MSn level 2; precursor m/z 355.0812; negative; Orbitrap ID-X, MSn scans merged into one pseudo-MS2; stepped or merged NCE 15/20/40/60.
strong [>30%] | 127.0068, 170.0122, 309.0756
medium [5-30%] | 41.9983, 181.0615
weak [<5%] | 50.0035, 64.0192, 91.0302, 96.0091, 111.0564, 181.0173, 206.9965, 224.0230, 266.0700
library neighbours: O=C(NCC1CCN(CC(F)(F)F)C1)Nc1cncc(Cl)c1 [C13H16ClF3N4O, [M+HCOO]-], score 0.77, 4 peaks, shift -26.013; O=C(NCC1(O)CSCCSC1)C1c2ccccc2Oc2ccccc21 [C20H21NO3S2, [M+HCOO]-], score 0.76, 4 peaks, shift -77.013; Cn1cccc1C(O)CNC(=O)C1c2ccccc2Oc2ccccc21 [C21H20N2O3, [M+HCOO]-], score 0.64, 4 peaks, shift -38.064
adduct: [M+HCOO]-
formula: C13H15ClN4O3
fragments: 309.0756 C13H14ClN4O3-, 266.0700 C12H13ClN3O2-, 181.0615 C8H9N2O3-, 181.0173 C8H6ClN2O-, 170.0122 C6H5ClN3O-, 127.0068 C5H4ClN2-, 111.0564 C5H7N2O-, 41.9983 CNO-
neutral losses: CH2O2 (formic acid from the adduct) to 309.0756
smiles: CC(C)N1C(=O)CC(NC(=O)Nc2cncc(Cl)c2)C1=O
